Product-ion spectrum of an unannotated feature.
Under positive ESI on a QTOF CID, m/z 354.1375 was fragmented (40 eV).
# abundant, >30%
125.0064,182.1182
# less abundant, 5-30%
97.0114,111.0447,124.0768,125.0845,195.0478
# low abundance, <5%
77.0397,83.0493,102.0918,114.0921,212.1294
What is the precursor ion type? [M+H]+. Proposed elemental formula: C17H23NO5S. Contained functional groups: amide; benzene ring; morpholine. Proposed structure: CC1COCCN1C(=O)C1(S(=O)(=O)c2ccccc2)CCOCC1.
